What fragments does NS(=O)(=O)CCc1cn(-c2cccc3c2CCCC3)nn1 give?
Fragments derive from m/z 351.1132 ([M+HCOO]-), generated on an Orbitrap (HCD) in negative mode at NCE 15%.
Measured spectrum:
44.9977/6, 79.9806/30 "H2NO2S-", 277.1010/12, 305.1070/100 "C14H17N4O2S-"
